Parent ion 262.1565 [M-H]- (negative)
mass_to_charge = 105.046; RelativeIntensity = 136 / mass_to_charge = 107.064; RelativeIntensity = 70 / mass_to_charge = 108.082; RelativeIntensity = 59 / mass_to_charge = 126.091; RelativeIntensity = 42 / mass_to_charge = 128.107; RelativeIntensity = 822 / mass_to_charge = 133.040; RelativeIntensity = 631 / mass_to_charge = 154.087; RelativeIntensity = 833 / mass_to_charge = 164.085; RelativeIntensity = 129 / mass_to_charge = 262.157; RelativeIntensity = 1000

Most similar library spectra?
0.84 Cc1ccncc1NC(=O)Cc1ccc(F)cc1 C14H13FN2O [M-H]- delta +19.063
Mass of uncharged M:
263.1634
From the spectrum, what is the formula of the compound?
C14H21N3O2
Key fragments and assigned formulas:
164.085 C8H10N3O-, 154.087 C8H12NO2-, 133.040 C7H5N2O-, 128.107 C7H14NO-, 105.046 C6H5N2-
What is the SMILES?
O=C(NCc1ccncc1)NCC1(O)CCCCC1
Which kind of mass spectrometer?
Bruker timsTOF Pro 2
Collision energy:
20 eV
Collision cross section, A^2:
167.2
